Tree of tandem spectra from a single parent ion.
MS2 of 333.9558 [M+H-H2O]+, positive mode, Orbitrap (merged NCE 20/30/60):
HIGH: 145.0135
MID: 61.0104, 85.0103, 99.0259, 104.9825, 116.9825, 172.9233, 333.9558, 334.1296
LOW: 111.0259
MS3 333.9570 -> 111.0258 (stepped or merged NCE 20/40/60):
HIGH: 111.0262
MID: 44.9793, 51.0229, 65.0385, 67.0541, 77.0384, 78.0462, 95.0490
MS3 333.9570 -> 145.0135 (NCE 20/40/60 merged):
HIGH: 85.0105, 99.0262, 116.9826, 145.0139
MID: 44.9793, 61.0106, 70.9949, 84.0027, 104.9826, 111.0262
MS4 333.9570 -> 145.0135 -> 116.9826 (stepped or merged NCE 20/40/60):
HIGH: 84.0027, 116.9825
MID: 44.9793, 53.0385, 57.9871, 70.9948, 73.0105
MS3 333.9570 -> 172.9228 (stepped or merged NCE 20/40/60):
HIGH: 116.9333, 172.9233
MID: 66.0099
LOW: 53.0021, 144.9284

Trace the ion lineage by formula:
C11H13BrNO2S2+ -(C5H6BrNO2S)-> C6H7S+
C11H13BrNO2S2+ -(C5H4BrNO2)-> C6H9S2+ -(C2H4)-> C4H5S2+
C11H13BrNO2S2+ -(C6H11NS2)-> C5H2BrO2+
- Deduce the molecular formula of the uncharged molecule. C11H14BrNO3S2
- Which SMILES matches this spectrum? O=C(NCC1(O)CSCCSC1)c1ccc(Br)o1
